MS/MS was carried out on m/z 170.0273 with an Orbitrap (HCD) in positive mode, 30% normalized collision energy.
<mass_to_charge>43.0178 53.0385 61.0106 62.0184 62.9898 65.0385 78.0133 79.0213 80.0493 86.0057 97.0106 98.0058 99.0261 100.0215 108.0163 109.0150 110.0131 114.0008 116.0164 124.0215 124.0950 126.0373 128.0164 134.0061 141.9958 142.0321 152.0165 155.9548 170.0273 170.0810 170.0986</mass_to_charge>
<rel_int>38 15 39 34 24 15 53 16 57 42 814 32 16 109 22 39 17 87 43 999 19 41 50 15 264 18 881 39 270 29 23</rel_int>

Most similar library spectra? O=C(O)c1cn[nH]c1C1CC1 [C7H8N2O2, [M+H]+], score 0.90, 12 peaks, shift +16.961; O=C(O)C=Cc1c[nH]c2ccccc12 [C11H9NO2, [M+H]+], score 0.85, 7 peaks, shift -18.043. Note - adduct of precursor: [M+H]+. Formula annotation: C7H7NO2S. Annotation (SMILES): O=C(O)c1scnc1C1CC1.
